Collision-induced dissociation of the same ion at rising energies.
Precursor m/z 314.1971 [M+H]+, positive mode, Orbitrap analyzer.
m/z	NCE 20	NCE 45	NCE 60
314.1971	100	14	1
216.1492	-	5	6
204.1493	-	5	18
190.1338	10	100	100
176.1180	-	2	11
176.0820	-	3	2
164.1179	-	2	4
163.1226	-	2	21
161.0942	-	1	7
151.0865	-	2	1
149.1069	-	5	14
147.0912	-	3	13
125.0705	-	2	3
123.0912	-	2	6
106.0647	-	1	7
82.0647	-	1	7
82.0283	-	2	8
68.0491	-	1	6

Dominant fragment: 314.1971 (C17H24N5O+) at low energy, 190.1338 (C11H16N3+) at high energy.
fragments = 204.1493 C12H18N3+, 190.1338 C11H16N3+, 176.1180 C10H14N3+, 149.1069 C9H13N2+, 147.0912 C9H11N2+
formula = C17H23N5O
smiles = Cc1nc(C2CC2)nc(N2CCN(Cc3cocn3)CC2)c1C
